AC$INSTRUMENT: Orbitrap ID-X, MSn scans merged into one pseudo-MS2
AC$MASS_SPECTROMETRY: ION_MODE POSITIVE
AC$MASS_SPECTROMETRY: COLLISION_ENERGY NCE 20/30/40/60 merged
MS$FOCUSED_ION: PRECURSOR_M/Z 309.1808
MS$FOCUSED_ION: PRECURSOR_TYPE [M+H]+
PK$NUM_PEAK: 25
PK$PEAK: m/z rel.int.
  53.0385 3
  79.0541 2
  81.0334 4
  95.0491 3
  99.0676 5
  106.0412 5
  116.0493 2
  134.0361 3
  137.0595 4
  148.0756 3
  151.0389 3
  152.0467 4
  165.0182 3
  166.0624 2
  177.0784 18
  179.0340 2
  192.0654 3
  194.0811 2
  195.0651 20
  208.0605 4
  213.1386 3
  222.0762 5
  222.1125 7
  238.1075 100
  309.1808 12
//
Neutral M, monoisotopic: 308.1736. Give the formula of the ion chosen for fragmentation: C16H25N2O4+. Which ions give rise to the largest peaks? 238.1075 C12H16NO4+; 222.1125 C12H16NO3+; 222.0762 C11H12NO4+; 195.0651 C10H11O4+; 177.0784 C10H11NO2+; 152.0467 C8H8O3+; 106.0412 C7H6O+; 99.0676 C5H9NO+. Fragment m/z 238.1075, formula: C12H16NO4+. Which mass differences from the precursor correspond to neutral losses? C4H9N (pyrrolidine) to 238.1075. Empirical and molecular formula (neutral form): C16H24N2O4. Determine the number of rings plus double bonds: 6. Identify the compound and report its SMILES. COc1cc(C(=O)NCCN2CCCC2)cc(OC)c1OC.
